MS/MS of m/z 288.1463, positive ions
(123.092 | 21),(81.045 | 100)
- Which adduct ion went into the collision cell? [M+H]+
- So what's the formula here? C14H17N5O2
- Elemental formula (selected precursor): C14H18N5O2+
- Molecular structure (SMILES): CCn1cc(C#N)c(=O)n(Cc2ccn(C(C)C)n2)c1=O
- Instrument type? Bruker timsTOF Pro 2
- Which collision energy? 40 eV
- Collision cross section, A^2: 169.2
